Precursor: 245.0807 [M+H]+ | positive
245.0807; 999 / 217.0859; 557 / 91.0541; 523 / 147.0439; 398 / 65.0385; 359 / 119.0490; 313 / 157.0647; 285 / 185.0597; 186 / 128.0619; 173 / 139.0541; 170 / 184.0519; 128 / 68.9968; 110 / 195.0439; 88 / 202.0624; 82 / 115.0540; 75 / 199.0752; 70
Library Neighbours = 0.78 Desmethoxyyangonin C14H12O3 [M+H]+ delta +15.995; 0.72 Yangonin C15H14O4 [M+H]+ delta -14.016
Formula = C14H12O4
Neutral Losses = CO (carbon monoxide) to 217.0859
Class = Phenylpropanoids and polyketides / Kavalactones
Np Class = Shikimates and Phenylpropanoids / Styrylpyrones / Kavalactones and derivatives
Smiles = COc1cc(C=Cc2ccc(O)cc2)oc(=O)c1
Name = 6-[2-(4-Hydroxyphenyl)ethenyl]-4-methoxypyran-2-one
Instrument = Orbitrap ID-X, MSn scans merged into one pseudo-MS2
Collision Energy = stepped or merged NCE 20/30/40/60
